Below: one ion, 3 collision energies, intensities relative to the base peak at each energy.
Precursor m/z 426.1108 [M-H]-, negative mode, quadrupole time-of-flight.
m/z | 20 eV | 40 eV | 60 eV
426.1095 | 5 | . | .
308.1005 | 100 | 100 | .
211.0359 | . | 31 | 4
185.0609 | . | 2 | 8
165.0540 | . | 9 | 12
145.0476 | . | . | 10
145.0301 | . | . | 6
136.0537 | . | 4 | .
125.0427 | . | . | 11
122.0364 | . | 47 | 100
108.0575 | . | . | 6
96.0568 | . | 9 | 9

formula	C19H20F3N3O3S
smiles	Cc1cc(NC(=O)C2CC2c2ccc(C(F)(F)F)cc2)n(C2CCS(=O)(=O)C2)n1
